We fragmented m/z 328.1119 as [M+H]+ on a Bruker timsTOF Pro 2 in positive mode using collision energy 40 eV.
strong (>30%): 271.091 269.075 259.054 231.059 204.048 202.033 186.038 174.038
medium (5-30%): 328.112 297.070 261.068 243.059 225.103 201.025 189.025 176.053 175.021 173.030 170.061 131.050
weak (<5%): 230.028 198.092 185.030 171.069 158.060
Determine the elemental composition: C17H17N3O2S. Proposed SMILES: CNC(=O)c1cnc(C=Cc2cccc(OCCCC#N)c2)s1.
